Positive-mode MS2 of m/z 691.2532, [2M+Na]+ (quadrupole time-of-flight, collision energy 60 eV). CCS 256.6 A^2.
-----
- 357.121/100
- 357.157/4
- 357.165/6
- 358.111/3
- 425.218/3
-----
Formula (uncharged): C20H18N2O3. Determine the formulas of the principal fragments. 357.121 C20H18N2NaO3+.
